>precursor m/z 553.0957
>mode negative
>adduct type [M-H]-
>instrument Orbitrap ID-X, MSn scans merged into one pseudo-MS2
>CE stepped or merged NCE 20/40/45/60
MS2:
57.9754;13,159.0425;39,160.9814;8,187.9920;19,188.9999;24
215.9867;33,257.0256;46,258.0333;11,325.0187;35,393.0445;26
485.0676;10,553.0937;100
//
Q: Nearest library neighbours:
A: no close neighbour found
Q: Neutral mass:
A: 554.1036
Q: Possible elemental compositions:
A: C27H18F4N4O3S (-1.1 ppm), C17H19N10O10P (+1.2 ppm), C22H30ClF2N2O4PS2 (-2.1 ppm); 393 CHNOPSFCl formulas within 5 ppm
Q: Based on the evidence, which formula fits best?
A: C27H18F4N4O3S
Q: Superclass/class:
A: Organic oxygen compounds > Organooxygen compounds > Ethers
Q: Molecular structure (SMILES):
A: N#Cc1c(Oc2ccc(F)c(NC(=O)Cc3cccc(C(F)(F)F)c3)c2)ccc2nc(NC(=O)C3CC3)sc12
